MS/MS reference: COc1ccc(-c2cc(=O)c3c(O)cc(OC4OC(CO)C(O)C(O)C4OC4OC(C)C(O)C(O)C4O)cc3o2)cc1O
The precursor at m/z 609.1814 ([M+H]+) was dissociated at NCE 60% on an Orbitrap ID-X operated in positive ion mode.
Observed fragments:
258.0521 [9] C14H10O5+
286.0473 [84] C15H10O6+
301.0708 [100] C16H13O6+
